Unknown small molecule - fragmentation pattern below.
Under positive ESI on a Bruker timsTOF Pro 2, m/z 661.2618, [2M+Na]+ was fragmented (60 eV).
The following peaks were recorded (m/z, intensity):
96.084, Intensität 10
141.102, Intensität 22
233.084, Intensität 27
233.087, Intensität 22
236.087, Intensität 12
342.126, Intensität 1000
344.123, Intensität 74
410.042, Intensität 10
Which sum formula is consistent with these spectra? C16H21N3O2S
Which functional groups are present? amide, tertiary amine, thioether, benzene ring, pyrrolidine
Elucidated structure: c12ccccc1N(C(=O)CN1CC(C)C(C(N)=O)C1)CCS2
